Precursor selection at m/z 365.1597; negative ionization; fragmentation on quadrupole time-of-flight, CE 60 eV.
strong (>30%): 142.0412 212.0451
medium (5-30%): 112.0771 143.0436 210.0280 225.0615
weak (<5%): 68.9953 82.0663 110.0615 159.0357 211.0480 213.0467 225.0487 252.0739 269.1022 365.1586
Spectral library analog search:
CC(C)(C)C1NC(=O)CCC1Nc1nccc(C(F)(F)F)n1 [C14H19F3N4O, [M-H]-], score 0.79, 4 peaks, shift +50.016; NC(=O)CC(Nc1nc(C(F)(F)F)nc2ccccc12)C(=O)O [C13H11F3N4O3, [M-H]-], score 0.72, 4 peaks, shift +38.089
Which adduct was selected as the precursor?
[M-H]-
Theoretical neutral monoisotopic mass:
366.1667
From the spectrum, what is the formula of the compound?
C18H21F3N4O
Formula, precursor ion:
C18H20F3N4O-
Interpreted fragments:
269.1022 C12H12F3N4-, 212.0451 C9H5F3N3-, 210.0280 C9H3F3N3-, 142.0412 C8H4N3-, 112.0771 C6H10NO-, 82.0663 C5H8N-
Product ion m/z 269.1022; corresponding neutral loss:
C6H8O
SMILES:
O=C1CCCCCN1CCCNc1nc(C(F)(F)F)nc2ccccc12
